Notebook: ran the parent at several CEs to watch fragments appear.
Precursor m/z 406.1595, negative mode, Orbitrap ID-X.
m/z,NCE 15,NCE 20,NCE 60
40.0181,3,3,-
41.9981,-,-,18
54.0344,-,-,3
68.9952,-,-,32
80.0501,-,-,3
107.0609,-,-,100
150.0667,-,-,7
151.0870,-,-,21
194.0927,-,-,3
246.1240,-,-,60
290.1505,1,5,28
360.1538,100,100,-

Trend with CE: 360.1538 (C16H21F3N3O3-) dominant early, 107.0609 (C6H7N2-) dominant late.
- Adduct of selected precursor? [M+HCOO]-
- Identify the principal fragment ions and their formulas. 360.1538 C16H21F3N3O3-, 290.1505 C15H20N3O3-, 246.1240 C13H16N3O2-, 151.0870 C8H11N2O-, 107.0609 C6H7N2-, 68.9952 CF3-, 41.9981 CNO-
- State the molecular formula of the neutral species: C16H22F3N3O3
- Enter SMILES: CC1Cc2c(C(=O)NC3CCC(O)(C(F)(F)F)CC3)n[nH]c2C(C)O1
